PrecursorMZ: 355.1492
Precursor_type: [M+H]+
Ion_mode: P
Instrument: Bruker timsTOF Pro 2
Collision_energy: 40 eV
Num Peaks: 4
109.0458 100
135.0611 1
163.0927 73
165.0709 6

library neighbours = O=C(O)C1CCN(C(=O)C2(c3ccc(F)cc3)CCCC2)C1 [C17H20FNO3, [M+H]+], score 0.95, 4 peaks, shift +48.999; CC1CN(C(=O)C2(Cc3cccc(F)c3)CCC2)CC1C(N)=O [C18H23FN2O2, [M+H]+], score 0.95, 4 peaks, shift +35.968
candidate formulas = C17H23FN2O3S (+1.6 ppm), C15H25F3N2S2 (+2.3 ppm), C12H23F5N2O2S (+5.3 ppm), C14H27O8P (-6.9 ppm), C8H22F3N6O4P (+7.6 ppm); 78 CHNOPSFCl formulas within 10 ppm
formula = C17H23FN2O3S
precursor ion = C17H24FN2O3S+
diagnostic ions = 109.0458 = fluorobenzyl
smiles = CS(=O)(=O)NC1CCN(C(=O)C2(c3ccccc3F)CCCC2)C1
